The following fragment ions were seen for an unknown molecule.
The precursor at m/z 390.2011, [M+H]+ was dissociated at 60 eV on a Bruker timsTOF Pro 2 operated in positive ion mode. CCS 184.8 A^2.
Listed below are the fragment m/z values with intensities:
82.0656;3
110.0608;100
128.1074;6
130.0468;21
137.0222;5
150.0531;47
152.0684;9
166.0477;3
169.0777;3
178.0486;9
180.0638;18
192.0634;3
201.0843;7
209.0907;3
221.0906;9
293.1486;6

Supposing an [M+H]+ ion, M works out to 390.2011 - 1.0073 = 389.1938 Da.
Mass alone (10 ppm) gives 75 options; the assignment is C18H26F3N3O3, error +3.1 ppm, RDBE 6.
Annotated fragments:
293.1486 C13H20F3N2O2+, loss of C5H7NO
221.0906 C9H12F3N2O+, loss of C9H15NO2
180.0638 C7H9F3NO+, loss of C11H18N2O2
178.0486 C7H7F3NO+, loss of C11H20N2O2
152.0684 C6H9F3N+, loss of C12H18N2O3
150.0531 C6H7F3N+, loss of C12H20N2O3
130.0468 C6H6F2N+, loss of C12H21FN2O3
Cleaved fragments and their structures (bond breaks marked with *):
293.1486 *CN1CC(C(=O)N2CCOCC2(C)C)C(C(F)(F)F)C1
221.0906 *C(CN(*)Cc1nc(C)c(C)o1)C(F)(F)F
180.0638 *CN1CC(C(*)=O)C(C(F)(F)F)C1
178.0486 *CN1CC(C(*)=O)C(C(F)(F)F)C1
Correct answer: Cc1nc(CN2CC(C(=O)N3CCOCC3(C)C)C(C(F)(F)F)C2)oc1C with formula C18H26F3N3O3
